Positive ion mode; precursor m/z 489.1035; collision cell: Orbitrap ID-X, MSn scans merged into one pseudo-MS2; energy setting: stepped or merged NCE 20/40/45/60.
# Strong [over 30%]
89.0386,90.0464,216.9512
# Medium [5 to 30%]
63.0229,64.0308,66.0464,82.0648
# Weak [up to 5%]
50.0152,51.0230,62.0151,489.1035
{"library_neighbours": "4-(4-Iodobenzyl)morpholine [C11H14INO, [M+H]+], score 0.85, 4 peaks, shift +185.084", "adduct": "[M+H]+", "neutral_mass": "488.0961", "formula": "C23H25IN2O2", "smiles": "O=C1CCC(c2ccccc2)(C2CCN(Cc3ccc(I)cc3)CC2)C(=O)N1", "name": "mAChR-IN-1"}
